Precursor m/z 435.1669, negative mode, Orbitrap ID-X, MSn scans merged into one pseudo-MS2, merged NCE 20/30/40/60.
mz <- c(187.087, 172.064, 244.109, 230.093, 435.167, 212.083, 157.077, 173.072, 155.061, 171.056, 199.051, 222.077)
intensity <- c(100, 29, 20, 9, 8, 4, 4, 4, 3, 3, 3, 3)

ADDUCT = [M-H]-
CANDIDATE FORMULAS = C23H24N4O5 (-1.1 ppm), C24H25FN4OS (+2.0 ppm), C14H32N2O11S (+3.4 ppm), C28H30Cl2 (+3.9 ppm), C20H31Cl2F5 (+4.3 ppm); 97 CHNOPSFCl formulas within 5 ppm
FORMULA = C23H24N4O5
FRAGMENTS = 244.109 C13H14N3O2-, 230.093 C12H12N3O2-, 212.083 C12H10N3O-, 187.087 C11H11N2O-, 173.072 C10H9N2O-, 172.064 C10H8N2O-, 157.077 C10H9N2-, 155.061 C10H7N2-
SMILES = CCOC(=O)c1cccc(NC(=O)Cn2c(=O)c(CCC(=O)NC)nc3ccccc32)c1
NAME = ETHYL 3-(2-{3-[2-(METHYLCARBAMOYL)ETHYL]-2-OXO-1,2-DIHYDROQUINOXALIN-1-YL}ACETAMIDO)BENZOATE
